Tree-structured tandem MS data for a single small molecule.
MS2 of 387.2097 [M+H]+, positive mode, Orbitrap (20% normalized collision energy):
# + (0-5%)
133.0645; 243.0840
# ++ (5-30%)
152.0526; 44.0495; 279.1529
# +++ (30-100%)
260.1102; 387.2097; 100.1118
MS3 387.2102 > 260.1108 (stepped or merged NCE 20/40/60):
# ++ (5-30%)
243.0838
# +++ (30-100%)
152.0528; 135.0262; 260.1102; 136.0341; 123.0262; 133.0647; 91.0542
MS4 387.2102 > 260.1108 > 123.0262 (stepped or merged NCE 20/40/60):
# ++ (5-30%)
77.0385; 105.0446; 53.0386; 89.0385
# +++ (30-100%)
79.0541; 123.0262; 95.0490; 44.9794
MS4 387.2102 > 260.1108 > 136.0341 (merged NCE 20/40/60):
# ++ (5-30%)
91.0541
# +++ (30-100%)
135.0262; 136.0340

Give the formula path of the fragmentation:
C22H31N2O2S+ -(C7H13NO)-> C15H18NOS+ -(C8H11NO)-> C7H7S+
C22H31N2O2S+ -(C7H13NO)-> C15H18NOS+ -(C7H10NO)-> C8H8S+
FORMULA	C22H30N2O2S
CLASS	Carboxylic acids and derivatives / Amino acids, peptides, and analogues
NAME	RU-SKI 43
SMILES	CCC(C)CNCC(=O)N1CCc2sccc2C1COc1cccc(C)c1
